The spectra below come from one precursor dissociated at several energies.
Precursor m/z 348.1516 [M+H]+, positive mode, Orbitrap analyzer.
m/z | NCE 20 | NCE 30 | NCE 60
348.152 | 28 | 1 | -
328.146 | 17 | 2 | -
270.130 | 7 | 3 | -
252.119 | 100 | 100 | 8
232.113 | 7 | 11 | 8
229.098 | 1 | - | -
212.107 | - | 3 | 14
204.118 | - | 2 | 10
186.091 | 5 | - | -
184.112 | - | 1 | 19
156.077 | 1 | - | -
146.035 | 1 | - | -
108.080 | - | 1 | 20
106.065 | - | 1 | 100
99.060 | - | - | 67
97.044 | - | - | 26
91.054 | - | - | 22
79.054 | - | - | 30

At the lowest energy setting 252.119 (C14H16F2NO+) is the base peak; at the highest, 106.065 (C7H8N+) is.
FRAGMENTS: 328.146 C18H19FN3O2+; 252.119 C14H16F2NO+; 232.113 C14H15FNO+; 212.107 C14H14NO+; 204.118 C13H15FN+; 184.112 C13H14N+; 108.080 C7H10N+; 106.065 C7H8N+
FORMULA: C18H19F2N3O2
SMILES: O=C(Nc1cccc(Cn2cccnc2=O)c1)C1CCCC(F)(F)C1
